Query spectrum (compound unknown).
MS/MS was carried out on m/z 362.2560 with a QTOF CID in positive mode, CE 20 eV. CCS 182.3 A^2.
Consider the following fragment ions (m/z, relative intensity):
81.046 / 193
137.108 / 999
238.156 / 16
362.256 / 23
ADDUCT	[M+H]+
NEUTRAL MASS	361.2478
FORMULA	C19H31N5O2
SMILES	C1CN(C(=O)C2CCCCC(=O)N2)CCN1Cc1cnn(C(C)(C)C)c1
